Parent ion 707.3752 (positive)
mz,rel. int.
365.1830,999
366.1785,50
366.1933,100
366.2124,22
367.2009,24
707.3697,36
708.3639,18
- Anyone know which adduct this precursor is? [2M+Na]+
- Formula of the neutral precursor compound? C20H26N2O3
- MS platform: Bruker timsTOF Pro 2
- Collision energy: 20 eV
- Collision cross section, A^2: 269.1
